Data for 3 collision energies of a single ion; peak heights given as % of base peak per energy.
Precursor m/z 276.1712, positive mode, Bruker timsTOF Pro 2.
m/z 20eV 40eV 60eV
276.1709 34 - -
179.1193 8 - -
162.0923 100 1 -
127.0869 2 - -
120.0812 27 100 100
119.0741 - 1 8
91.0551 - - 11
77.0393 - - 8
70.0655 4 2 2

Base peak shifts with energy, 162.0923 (C10H12NO+) first, then 120.0812 (C8H10N+) at the top of the ramp.
Adduct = [M+H]+
Fragments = 162.0923 C10H12NO+, 120.0812 C8H10N+, 91.0551 C7H7+
Formula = C15H21N3O2
Name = (2S)-N-{[4-(N-methylacetamido)phenyl]methyl}pyrrolidine-2-carboxamide
Smiles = CC(=O)N(C)c1ccc(CNC(=O)C2CCCN2)cc1
